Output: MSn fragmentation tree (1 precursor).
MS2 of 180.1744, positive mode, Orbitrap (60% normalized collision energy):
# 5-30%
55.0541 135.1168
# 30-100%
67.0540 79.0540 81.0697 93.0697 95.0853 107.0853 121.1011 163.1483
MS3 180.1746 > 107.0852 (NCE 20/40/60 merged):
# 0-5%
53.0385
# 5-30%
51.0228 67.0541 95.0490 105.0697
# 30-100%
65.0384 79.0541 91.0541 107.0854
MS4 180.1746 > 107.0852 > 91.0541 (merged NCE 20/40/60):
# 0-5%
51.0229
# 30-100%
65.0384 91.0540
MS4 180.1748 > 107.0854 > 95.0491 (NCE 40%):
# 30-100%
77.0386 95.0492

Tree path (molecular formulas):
C12H22N+ -(C4H11N)-> C8H11+ -(CH4)-> C7H7+
Question: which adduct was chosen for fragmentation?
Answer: [M+H]+
Question: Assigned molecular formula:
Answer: C12H21N
Question: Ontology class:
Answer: Organonitrogen compounds / Amines
Question: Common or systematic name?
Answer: rimantadine
Question: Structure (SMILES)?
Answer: C12CC3CC(C1)CC(C(C)N)(C3)C2
